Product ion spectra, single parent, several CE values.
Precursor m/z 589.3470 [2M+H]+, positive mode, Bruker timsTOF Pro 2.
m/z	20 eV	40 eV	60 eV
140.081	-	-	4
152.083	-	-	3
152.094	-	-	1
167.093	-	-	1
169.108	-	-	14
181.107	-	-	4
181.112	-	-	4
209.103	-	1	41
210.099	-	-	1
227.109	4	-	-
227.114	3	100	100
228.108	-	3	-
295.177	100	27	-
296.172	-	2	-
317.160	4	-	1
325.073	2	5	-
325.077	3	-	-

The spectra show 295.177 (C14H23N4O3+) as the strongest signal at low energy, with 227.114 (C9H15N4O3+) taking its place at high energy.
FRAGMENTS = 295.177 C14H23N4O3+, 227.114 C9H15N4O3+, 209.103 C9H13N4O2+, 169.108 C7H13N4O+
FORMULA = C14H22N4O3
SMILES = O=C(COC1CCCC1)N1CCCC(c2nc(=O)[nH][nH]2)C1
